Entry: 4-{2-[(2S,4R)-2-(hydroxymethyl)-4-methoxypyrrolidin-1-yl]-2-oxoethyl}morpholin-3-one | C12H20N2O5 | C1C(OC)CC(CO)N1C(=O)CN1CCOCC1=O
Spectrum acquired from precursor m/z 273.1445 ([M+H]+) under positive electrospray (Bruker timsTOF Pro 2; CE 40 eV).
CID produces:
<peaks>
(80.050,0.026) C5H6N+
(82.066,0.090) C5H8N+
(86.061,1.000) C4H8NO+
(100.076,0.107) C5H10NO+
(114.056,0.829) C5H8NO2+
(114.093,0.029) C6H12NO+
(132.103,0.308) C6H14NO2+
(142.051,0.111) C6H8NO3+
(255.135,0.073) C12H19N2O4+
</peaks>
CCS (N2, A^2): 158.2
